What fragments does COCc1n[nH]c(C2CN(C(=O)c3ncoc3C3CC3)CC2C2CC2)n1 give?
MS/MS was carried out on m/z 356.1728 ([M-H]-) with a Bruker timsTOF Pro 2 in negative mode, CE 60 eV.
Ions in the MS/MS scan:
107.050|6%
108.083|7%
118.067|6%
132.058|7%
132.082|6%
146.072|21%
148.088|42%
178.099|76%
189.114|12%
190.123|23%
191.131|5%
221.141|100%
CCS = 198.6
